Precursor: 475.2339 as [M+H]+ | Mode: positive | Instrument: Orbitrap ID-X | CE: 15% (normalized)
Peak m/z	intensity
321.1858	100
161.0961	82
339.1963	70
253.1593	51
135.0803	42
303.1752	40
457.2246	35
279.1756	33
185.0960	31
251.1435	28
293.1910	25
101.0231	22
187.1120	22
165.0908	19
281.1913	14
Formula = C26H34O8
Fragments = 339.1963 C22H27O3+, 321.1858 C22H25O2+, 161.0961 C11H13O+
Groups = carboxylic acid, ester, ketone, alcohol, steroid-type tetracycle
Smiles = O=C1C=CC2(C)C(=C1)C(C)CC1C2C(O)CC2(C)C1CCC2(O)C(=O)COC(=O)CCC(=O)O
Name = Methylprednisolone hemisuccinate
